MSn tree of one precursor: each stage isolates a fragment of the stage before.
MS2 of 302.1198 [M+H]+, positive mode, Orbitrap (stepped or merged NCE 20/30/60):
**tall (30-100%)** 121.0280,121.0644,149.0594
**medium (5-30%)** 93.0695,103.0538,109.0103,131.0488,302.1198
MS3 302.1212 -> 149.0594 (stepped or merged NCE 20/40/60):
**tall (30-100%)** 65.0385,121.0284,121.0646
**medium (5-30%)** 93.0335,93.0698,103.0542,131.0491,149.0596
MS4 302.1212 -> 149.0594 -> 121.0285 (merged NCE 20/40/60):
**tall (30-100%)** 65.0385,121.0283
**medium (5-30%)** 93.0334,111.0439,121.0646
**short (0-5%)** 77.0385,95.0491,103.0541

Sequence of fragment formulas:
C17H20NO2S+ -(C8H11NS)-> C9H9O2+ -(C2H4)-> C7H5O2+
formula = C17H19NO2S
smiles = CCOc1ccccc1C(=O)NCC1(c2cccs2)CC1
